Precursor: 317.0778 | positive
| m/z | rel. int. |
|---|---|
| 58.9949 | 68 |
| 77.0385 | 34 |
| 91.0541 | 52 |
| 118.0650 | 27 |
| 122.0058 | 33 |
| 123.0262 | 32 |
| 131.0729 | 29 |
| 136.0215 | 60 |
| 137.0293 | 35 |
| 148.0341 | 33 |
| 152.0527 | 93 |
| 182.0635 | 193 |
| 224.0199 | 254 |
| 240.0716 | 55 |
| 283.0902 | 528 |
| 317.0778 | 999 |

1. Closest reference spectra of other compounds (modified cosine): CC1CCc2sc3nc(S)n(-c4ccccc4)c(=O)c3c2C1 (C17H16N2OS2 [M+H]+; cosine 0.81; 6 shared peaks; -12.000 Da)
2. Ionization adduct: [M+H]+
3. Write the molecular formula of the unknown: C16H16N2OS2
4. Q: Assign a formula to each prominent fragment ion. 224.0199 C10H10NOS2+; 77.0385 C6H5+
5. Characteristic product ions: 77.0385 = phenyl
6. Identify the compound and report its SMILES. CC(C)Cc1csc2[nH]c(=S)n(-c3ccccc3)c(=O)c12
7. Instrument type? Orbitrap ID-X, MSn scans merged into one pseudo-MS2
8. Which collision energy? stepped or merged NCE 20/40/45/60
